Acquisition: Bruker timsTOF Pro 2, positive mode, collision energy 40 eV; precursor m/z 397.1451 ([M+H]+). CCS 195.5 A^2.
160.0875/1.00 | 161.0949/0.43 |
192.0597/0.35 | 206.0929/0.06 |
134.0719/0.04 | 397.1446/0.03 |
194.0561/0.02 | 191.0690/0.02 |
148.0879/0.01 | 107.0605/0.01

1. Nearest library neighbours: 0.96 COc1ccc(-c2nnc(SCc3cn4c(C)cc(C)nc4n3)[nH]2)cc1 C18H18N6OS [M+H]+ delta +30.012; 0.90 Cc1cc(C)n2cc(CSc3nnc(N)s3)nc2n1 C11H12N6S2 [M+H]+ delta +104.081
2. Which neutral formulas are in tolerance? C19H20N6O2S (+2.5 ppm), C12H23F3N2O9 (+5.7 ppm), C20H29O2PS2 (+8.0 ppm), C10H21ClF4N8O2 (-8.6 ppm); 155 CHNOPSFCl formulas within 10 ppm
3. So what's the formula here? C19H20N6O2S
4. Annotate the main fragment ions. 206.0929 C10H12N3O2+, 192.0597 C9H10N3S+, 160.0875 C9H10N3+
5. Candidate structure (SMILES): n1nc(-c2ccc(OC)cc2OC)[nH]c1SCc1cn2c(C)cc(C)nc2n1
